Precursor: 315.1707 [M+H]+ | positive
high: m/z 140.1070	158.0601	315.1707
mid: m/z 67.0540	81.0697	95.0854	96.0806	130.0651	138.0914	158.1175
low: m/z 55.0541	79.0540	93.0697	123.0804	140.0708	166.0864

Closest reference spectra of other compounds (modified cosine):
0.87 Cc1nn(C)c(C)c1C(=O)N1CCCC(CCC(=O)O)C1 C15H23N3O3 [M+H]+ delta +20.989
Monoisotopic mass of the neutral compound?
314.1630
Which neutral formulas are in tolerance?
C18H22N2O3 (+1.2 ppm), C12H28Cl2N4O (-1.9 ppm), C15H23FN2O4 (-2.4 ppm); 19 CHNOPSFCl formulas within 5 ppm
What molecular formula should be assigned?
C18H22N2O3
List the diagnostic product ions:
130.0651 = indolylmethyl (quinolinium)
Hydrogen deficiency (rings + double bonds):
9
Q: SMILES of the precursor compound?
Cc1[nH]c2ccccc2c1C(=O)N1CCCC(CCC(=O)O)C1
MS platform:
Orbitrap ID-X
Collision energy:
NCE 20/30/60 merged
